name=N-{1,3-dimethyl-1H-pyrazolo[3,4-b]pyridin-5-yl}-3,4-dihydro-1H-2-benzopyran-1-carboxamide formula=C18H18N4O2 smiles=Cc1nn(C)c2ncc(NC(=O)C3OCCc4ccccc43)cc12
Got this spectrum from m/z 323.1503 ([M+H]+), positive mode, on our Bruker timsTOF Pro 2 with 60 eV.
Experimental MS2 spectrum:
strong (>30%): 77.0395 79.0551 103.0550 105.0706 115.0548 133.0653 163.0983
Collision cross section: 184.3
